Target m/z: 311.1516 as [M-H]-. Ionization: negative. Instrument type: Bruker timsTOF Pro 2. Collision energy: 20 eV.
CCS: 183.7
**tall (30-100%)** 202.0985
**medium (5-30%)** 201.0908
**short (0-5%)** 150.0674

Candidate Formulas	C17H20N4O2 (+0.8 ppm), C14H29FO2S2 (-1.4 ppm), C14H24ClF3N2 (+2.8 ppm), C14H24N4O2S (-10.0 ppm); 31 CHNOPSFCl formulas within 10 ppm
Formula	C17H20N4O2
Fragments	202.0985 C11H12N3O-
Smiles	CCC(c1ccccc1)c1nnc(NCc2c(C)noc2C)o1
